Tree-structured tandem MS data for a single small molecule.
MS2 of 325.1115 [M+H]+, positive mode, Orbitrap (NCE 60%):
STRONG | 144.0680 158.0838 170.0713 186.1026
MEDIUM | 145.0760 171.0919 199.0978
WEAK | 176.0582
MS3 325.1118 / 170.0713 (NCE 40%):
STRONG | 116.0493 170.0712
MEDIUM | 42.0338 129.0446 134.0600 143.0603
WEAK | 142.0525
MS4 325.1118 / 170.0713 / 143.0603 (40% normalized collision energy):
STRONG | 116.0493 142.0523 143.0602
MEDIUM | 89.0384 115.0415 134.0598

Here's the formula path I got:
C17H17N4OS+, minus C7H9NOS gives C10H8N3+, minus CHN gives C9H7N2+
Composition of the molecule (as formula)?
C17H16N4OS
Which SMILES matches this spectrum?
CC(=NNC(=O)Cc1cccs1)c1ccc(-n2ccnc2)cc1
